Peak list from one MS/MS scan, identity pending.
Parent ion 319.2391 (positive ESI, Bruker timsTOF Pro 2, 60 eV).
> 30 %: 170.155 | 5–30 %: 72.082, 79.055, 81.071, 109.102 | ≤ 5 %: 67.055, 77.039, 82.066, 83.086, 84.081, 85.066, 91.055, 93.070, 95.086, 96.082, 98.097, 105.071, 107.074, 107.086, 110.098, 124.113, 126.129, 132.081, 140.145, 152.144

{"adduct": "[M+H]+", "formula": "C19H30N2O2", "groups": "amide; alcohol; tertiary amine; benzene ring", "smiles": "Cc1ccc(NC(=O)C(C)N2CCCC(CCO)CC2)cc1C"}
